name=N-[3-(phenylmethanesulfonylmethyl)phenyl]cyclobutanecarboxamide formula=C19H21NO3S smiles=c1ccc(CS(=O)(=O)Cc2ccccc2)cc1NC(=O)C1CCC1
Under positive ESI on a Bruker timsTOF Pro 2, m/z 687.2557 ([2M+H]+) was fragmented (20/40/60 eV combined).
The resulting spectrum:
mass_to_charge: [91.058, 188.108, 280.165, 326.120, 344.131]
int: [9, 100, 12, 6, 82]
label: [null, "C12H14NO+", null, "C19H20NO2S+", "C19H22NO3S+"]
